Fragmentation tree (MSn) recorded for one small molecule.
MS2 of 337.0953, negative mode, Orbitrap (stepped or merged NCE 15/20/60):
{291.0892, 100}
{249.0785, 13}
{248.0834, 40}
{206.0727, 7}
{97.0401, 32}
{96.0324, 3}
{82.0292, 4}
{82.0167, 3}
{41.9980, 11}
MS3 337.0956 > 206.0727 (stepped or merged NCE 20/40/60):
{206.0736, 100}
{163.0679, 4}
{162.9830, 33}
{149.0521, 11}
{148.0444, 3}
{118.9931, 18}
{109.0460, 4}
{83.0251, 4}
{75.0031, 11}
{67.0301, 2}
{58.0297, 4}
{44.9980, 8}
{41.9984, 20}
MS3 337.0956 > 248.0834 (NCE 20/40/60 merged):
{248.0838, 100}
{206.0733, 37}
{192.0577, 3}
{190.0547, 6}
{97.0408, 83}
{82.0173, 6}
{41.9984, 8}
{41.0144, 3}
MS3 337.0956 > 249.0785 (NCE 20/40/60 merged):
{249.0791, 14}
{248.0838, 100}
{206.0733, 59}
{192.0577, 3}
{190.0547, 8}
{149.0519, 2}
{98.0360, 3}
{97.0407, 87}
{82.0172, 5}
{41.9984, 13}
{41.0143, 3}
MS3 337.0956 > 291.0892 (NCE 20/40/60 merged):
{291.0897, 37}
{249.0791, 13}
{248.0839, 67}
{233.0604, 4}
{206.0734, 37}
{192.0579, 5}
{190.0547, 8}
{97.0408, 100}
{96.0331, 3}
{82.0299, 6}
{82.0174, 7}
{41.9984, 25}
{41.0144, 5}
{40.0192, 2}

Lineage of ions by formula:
C14H14FN4O5- -(C2H3NO3)-> C12H11FN3O2-
C14H14FN4O5- -(CH2O2)-> C13H12FN4O3-
{"adduct": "[M+HCOO]-", "formula": "C13H13FN4O3", "smiles": "Cc1cc(NC(=O)CNc2ccc(F)c(C(N)=O)c2)no1"}
